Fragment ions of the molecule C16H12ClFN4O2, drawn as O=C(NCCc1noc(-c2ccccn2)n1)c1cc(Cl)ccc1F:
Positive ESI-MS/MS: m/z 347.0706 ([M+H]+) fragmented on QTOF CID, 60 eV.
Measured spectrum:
m/z 78.0341; 37% C5H4N+ | 105.0436; 2% | 108.9834; 12% C6H2Cl+ | 128.9908; 100% C6H3ClF+ | 156.9855; 65% C7H3ClFO+
Collision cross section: 174.3
